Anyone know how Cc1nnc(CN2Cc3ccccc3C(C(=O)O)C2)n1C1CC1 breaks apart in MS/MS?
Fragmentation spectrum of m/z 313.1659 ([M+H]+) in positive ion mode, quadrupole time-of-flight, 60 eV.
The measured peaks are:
91.055 147
103.055 586
105.071 161
115.055 318
116.063 135
117.058 102
117.070 425
130.066 707
132.082 999
133.066 97
162.093 132
190.087 182
CCS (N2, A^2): 171.7
